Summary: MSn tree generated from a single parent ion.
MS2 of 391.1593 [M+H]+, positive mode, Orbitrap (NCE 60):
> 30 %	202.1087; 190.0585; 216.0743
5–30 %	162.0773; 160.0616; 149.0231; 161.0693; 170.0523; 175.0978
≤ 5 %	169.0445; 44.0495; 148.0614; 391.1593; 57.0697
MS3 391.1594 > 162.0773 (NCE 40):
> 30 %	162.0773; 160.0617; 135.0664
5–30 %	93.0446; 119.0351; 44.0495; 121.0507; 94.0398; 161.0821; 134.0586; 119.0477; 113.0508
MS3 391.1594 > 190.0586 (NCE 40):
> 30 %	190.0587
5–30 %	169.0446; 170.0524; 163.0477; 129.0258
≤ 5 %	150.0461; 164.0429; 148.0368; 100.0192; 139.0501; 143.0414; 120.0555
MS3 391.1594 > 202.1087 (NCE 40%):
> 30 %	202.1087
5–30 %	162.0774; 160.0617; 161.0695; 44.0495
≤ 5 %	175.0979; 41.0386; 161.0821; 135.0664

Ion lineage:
C17H18F3N8+ -(C10H10F3N3)-> C7H8N5+
C17H18F3N8+ -(C10H11N5)-> C7H7F3N3+
C17H18F3N8+ -(C7H6F3N3)-> C10H12N5+
What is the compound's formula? C17H17F3N8
Elucidated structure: FC(F)(F)c1ccnc(N2CCN(c3ncnc4c3ncn4C3CC3)CC2)n1
Identify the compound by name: 9-cyclopropyl-6-{4-[4-(trifluoromethyl)pyrimidin-2-yl]piperazin-1-yl}-9H-purine
